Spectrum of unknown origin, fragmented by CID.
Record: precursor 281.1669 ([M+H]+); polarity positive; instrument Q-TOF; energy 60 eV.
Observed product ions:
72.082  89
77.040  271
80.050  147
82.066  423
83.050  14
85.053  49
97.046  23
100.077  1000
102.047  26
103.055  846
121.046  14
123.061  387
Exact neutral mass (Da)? 280.1587. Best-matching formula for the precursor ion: C15H22FN2O2+. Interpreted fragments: 123.061 C8H8F+, 100.077 C5H10NO+, 85.053 C4H7NO+, 82.066 C5H8N+, 72.082 C4H10N+. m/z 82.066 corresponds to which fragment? C5H8N+. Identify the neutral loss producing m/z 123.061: C7H14N2O2. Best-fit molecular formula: C15H21FN2O2. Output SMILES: CC1OCCNC1C(=O)N(C)CCc1ccc(F)cc1.
